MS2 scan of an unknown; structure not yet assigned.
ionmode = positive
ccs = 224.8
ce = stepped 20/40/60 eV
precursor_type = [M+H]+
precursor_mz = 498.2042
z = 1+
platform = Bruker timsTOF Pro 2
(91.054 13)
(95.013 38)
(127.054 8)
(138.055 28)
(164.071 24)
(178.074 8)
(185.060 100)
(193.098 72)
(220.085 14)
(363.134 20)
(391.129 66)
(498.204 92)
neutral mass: 497.1951
precursor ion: C29H28N3O5+
diagnostic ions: 91.054 = benzyl/tropylium
formula: C29H27N3O5
rdbe: 18
smiles: O=C(NCc1ccccc1)c1cc2ccccc2cc1OCC(=O)N1CCN(C(=O)c2ccco2)CC1
